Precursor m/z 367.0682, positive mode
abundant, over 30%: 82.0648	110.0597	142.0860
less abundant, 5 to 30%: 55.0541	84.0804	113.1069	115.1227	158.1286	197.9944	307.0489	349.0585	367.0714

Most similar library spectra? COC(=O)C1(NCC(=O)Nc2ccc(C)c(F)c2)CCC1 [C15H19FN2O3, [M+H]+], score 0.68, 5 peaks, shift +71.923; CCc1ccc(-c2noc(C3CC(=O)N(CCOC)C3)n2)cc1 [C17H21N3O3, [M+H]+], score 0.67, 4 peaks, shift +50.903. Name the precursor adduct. [M+H]+. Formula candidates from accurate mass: C10H15F5N4OS2 (+0.5 ppm), C13H17F2N2O4PS (-1.5 ppm), C16H15ClN2O6 (-2.6 ppm), C26H7FN2 (+4.4 ppm); 79 CHNOPSFCl formulas within 5 ppm. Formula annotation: C16H15ClN2O6. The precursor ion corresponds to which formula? C16H16ClN2O6+. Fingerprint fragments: 84.0804 = tetrahydropyridinium (piperidine type). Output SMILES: C(=O)(OC)C1CCN2C(=O)N(c3cc4c(cc3Cl)OCO4)C(=O)C2C1. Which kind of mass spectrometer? Orbitrap ID-X. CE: 30% (normalized).
